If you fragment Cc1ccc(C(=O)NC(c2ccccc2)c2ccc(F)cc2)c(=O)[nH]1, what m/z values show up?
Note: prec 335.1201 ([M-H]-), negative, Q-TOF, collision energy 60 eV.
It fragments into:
mz,intensity,formula
66.0343,8,C4H4N-
67.0185,2,
90.0338,6,C6H4N-
91.0187,2,C6H3O-
91.0303,6,C5H3N2-
93.0205,2,C5H3NO-
95.0296,11,C6H4F-
100.0183,12,C7H2N-
102.0346,12,C7H4N-
107.0376,10,C6H5NO-
108.0449,100,C6H6NO-
120.0257,10,C7H3FN-
133.0409,5,C7H5N2O-
274.0901,4,
CCS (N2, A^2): 185.8
